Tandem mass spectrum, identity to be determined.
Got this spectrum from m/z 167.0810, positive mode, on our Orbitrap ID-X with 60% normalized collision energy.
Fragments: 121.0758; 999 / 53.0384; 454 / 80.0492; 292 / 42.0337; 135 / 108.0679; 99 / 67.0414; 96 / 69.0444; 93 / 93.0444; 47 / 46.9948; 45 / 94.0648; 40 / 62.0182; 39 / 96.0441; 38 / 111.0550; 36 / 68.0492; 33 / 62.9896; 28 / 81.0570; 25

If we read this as [M+H]+, the neutral should be 167.0810 - 1.0073 = 166.0737 Da.
The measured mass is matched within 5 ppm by C8H10N2O2 alone (-3.0 ppm, RDBE 5).
MS2 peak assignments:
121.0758 C7H9N2+, loss of formic acid (or H2O + CO) (CH2O2)
108.0679 C6H8N2+, loss of C2H3O2
93.0444 C5H5N2+, loss of C3H6O2 (methyl acetate or propionic acid)
Substructure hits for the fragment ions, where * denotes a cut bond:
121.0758 *CCc1ccnc(C)n1
108.0679 *Cc1ccnc(C)n1
93.0444 *c1ccnc(C)n1
Which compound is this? 3-(2-methylpyrimidin-4-yl)propanoic acid, C8H10N2O2, SMILES Cc1nccc(CCC(=O)O)n1.
